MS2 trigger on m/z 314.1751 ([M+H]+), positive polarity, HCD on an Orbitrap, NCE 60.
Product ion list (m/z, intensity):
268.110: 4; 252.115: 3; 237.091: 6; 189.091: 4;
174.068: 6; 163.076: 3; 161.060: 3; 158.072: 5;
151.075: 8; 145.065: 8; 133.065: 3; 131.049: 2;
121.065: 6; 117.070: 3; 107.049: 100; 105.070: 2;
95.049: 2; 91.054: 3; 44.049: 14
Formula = C19H23NO3
Smiles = COc1cc2c(cc1OC)C(Cc1ccc(O)cc1)N(C)CC2
Name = Armepavine
Reported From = Nelumbo nucifera, Berberis integerrima, among others
